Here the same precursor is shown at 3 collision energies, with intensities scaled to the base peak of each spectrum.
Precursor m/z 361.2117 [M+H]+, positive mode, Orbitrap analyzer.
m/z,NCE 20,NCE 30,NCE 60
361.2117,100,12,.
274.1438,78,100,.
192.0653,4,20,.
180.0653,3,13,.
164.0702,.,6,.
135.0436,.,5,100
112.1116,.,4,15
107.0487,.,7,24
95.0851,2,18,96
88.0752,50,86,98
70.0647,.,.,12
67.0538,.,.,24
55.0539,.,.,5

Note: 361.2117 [C20H29N2O4+] is the top peak at low CE, replaced by 135.0436 [C8H7O2+] once the energy is high.
1. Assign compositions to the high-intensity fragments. 274.1438 C16H20NO3+; 192.0653 C10H10NO3+; 180.0653 C9H10NO3+; 135.0436 C8H7O2+; 112.1116 C7H14N+; 107.0487 C7H7O+; 95.0851 C7H11+; 88.0752 C4H10NO+
2. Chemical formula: C20H28N2O4
3. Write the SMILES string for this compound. O=C(NCC1(N2CCOCC2)CCCCC1)C1COc2ccccc2O1
